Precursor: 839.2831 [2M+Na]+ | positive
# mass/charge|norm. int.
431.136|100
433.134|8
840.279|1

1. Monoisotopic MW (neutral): 408.1467
2. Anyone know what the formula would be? C18H24N4O5S
3. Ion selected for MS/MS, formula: C36H48N8NaO10S2+
4. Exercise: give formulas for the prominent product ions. 431.136 C18H24N4NaO5S+
5. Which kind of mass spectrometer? Bruker timsTOF Pro 2
6. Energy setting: 20 eV
7. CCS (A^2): 277.7
